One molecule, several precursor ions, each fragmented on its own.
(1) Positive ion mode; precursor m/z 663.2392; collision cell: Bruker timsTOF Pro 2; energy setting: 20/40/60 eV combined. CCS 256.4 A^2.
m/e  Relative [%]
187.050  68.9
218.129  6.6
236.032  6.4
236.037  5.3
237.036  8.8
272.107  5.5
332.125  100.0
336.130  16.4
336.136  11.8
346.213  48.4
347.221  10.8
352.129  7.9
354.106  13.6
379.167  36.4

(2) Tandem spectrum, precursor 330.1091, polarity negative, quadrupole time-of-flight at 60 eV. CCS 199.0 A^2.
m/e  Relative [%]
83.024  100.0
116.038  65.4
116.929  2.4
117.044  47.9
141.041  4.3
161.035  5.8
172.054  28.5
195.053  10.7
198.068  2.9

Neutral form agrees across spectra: 331.1160 from 663.2392 as [2M+H]+, 331.1164 from 330.1091 as [M-H]-.
Question: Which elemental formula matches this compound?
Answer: C16H17N3O5
Question: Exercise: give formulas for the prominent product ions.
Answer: from the [2M+H]+ precursor, 332.125 C16H18N3O5+, 218.129 C12H16N3O+, 187.050 C10H7N2O2+
Question: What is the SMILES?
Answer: Cc1nc(-c2cccc(C(=O)N3CCOC(CC(=O)O)C3)c2)no1
Question: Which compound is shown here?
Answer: 2-{4-[3-(5-methyl-1,2,4-oxadiazol-3-yl)benzoyl]morpholin-2-yl}acetic acid
